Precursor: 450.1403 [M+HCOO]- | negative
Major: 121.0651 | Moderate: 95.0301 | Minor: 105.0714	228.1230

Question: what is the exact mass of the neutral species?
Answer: 405.1410
Question: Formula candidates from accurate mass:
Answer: C21H24FNO4S (+2.7 ppm), C12H29FN5O3PS2 (-3.1 ppm), C24H21ClFN3 (+3.2 ppm); 134 CHNOPSFCl formulas within 10 ppm
Question: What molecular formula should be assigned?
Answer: C21H24FNO4S
Question: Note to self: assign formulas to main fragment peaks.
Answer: 121.0651 C8H9O-, 95.0301 C6H4F-
Question: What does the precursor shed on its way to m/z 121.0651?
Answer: C14H16FNO5S
Question: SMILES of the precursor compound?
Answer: Cc1cccc(OCC(=O)N(Cc2ccc(F)cc2)C2CCS(=O)(=O)C2)c1C
Question: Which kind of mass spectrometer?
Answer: Bruker timsTOF Pro 2
Question: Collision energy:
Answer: 60 eV
Question: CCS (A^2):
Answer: 205.3
